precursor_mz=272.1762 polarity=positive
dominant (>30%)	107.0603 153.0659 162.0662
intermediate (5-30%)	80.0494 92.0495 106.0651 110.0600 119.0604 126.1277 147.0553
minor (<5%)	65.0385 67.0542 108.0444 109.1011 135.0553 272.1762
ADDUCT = [M+H]+
FORMULA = C16H21N3O
RDBE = 8
SMILES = CC1(C)CCC(NC(=O)c2ccc3cncn3c2)CC1
INSTRUMENT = Orbitrap ID-X
COLLISION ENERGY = NCE 60%
